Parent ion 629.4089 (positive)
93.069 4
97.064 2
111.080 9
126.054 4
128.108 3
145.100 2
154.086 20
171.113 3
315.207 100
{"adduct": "[2M+H]+", "formula": "C19H26N2O2", "rdbe": "8", "smiles": "C1CN(C(=O)NCC2(c3ccccc3C)CC2)CC12CCOC2", "name": "N-{[1-(2-methylphenyl)cyclopropyl]methyl}-2-oxa-7-azaspiro[4.4]nonane-7-carboxamide", "instrument": "Bruker timsTOF Pro 2", "collision_energy": "stepped 20/40/60 eV", "ccs": "255.3"}
